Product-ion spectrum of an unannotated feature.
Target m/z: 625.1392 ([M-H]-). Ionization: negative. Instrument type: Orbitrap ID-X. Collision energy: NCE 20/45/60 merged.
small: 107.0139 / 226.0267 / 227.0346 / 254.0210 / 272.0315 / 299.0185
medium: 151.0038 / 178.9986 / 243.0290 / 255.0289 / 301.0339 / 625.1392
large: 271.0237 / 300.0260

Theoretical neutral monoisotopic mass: 626.1483
Which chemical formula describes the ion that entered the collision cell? C27H29O17-
Assign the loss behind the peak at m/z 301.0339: C12H20O10
Which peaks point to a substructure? 151.0038 = flavonoid A-ring RDA ion (1,3A-)
Determine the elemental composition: C27H30O17
Is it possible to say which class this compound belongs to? Phenylpropanoids and polyketides > Flavonoids > Flavonoid glycosides
Compound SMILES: O=c1c(OC2OC(CO)C(OC3OC(CO)C(O)C(O)C3O)C(O)C2O)c(-c2ccc(O)c(O)c2)oc2cc(O)cc(O)c12
Detected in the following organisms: Prunus persica, Prunus dulcis, Prunus avium
